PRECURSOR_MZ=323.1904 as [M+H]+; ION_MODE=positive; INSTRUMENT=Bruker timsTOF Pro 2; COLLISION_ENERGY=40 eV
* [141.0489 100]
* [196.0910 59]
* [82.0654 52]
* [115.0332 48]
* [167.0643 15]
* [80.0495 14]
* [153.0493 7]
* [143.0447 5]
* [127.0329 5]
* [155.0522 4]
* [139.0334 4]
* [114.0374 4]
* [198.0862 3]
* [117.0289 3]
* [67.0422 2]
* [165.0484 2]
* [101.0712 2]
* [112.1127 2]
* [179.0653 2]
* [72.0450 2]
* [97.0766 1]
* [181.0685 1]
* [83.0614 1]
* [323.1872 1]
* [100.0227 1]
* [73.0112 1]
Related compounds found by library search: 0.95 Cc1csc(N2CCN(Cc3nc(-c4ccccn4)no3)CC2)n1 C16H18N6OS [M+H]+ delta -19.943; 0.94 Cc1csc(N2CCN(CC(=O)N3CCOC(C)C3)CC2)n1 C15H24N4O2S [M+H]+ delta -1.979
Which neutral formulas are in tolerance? C16H26N4OS (+1.2 ppm), C12H26N4O6 (-6.6 ppm), C18H24F2N2O (-7.9 ppm), C13H30N4OS2 (-9.2 ppm); 22 CHNOPSFCl formulas within 10 ppm
State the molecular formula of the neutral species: C16H26N4OS
Fragmentation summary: 196.0910 C9H14N3S+, 141.0489 C6H9N2S+, 82.0654 C5H8N+
Deduced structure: Cc1csc(N2CCN(CC(=O)NC3CCCCC3)CC2)n1
